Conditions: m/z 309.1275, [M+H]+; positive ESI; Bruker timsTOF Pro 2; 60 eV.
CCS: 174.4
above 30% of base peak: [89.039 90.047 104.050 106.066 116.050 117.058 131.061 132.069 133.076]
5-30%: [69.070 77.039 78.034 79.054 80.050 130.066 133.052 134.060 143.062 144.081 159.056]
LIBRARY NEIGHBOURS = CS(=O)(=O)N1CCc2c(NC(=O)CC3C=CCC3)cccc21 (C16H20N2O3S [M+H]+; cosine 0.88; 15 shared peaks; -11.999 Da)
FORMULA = C15H20N2O3S
FRAGMENTS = 117.058 C8H7N+, 116.050 C8H6N+, 90.047 C7H6+
SMILES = c12c(NC(=O)C(C)C3CC3)cccc1N(S(C)(=O)=O)CC2
